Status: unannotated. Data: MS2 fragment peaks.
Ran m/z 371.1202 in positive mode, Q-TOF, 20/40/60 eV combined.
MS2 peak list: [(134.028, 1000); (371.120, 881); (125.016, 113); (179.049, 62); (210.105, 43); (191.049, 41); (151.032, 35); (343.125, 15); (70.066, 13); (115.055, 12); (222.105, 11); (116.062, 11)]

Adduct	[M+H]+
Formula	C17H23ClN2O3S
Smiles	O=C(CN1CCCS1(=O)=O)N1CCCCCC1c1ccc(Cl)cc1
